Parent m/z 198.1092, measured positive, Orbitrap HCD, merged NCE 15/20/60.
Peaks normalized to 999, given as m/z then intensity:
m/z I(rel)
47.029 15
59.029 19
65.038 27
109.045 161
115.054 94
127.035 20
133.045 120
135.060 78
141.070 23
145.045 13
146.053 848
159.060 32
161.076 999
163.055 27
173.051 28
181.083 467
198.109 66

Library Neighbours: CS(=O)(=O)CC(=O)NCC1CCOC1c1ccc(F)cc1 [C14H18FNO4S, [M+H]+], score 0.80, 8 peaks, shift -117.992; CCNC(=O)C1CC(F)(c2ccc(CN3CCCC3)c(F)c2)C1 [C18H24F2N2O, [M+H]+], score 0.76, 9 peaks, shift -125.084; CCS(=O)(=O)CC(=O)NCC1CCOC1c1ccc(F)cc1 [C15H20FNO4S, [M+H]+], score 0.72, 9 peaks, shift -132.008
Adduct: [M+H]+
Formula: C11H13F2N
Fragments: 181.083 C11H11F2+, 161.076 C11H10F+, 146.053 C10H7F+, 109.045 C7H6F+
Diagnostic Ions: 109.045 = fluorobenzyl
Smiles: C(Cc1ccc(F)cc1)C(=CF)CN
Name: Mofegiline
